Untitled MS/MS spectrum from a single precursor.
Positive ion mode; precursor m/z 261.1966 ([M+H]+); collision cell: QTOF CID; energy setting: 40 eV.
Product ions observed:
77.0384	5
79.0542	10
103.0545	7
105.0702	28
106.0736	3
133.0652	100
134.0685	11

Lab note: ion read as [M+H]+, so M = 261.1966 - 1.0073 = 260.1893 Da.
A 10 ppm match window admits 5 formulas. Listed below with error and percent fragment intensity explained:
C16H24N2O +1.8 ppm, 92%
C13H25FN2O2 -2.6 ppm, 2%
C14H29O2P -4.6 ppm, 0%
C9H21FN8 +7.7 ppm, 67%
Taking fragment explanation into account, C16H24N2O ranks highest (+1.8 ppm; RDBE 6).
Fragments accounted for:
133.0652 C9H9O+, loss of C7H16N2
105.0702 C8H9+, loss of C8H16N2O
103.0545 C8H7+, loss of C8H18N2O
79.0542 C6H7+, loss of C10H18N2O
77.0384 C6H5+, loss of C10H20N2O; phenyl
Candidate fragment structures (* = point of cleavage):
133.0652 *C(=O)c1ccc(CC)cc1
105.0702 *c1ccc(CC)cc1
103.0545 *c1ccc(CC)cc1
79.0542 *c1ccc(*)cc1
In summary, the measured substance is CCc1ccc(C(=O)N2CCCC(C(C)N)C2)cc1, of composition C16H24N2O.
